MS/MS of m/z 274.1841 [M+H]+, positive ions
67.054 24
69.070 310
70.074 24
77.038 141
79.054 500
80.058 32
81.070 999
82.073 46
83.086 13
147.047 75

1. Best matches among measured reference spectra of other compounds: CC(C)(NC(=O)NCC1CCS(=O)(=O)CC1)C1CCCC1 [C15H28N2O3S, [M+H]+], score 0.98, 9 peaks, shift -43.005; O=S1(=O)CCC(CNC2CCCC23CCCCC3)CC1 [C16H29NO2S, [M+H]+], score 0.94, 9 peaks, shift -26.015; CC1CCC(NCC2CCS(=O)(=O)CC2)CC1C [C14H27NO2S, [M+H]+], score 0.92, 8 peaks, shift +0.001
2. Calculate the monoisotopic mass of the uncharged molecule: 273.1763
3. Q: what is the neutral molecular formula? C14H27NO2S
4. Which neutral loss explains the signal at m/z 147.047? C8H17N
5. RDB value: 2
6. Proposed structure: CCC1CCCCC1NCC1CCS(=O)(=O)CC1
7. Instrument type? Bruker timsTOF Pro 2
8. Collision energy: 60 eV
9. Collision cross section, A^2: 164.9
